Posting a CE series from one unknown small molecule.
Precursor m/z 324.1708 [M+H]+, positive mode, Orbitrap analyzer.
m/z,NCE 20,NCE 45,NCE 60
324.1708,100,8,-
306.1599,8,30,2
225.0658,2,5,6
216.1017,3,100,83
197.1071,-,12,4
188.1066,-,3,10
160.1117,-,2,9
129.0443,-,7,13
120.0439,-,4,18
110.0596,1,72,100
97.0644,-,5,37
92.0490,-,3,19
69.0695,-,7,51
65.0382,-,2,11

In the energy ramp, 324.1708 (C19H22N3O2+) starts as the base peak and 110.0596 (C6H8NO+) ends as it.
Fragments: 306.1599 C19H20N3O+; 216.1017 C13H14NO2+; 188.1066 C12H14NO+; 129.0443 C8H5N2+; 120.0439 C7H6NO+; 110.0596 C6H8NO+; 97.0644 C6H9O+; 92.0490 C6H6N+
Formula: C19H21N3O2
Smiles: Cc1ccnc(NC(=O)c2cccc(NC(=O)C3CCCC3)c2)c1
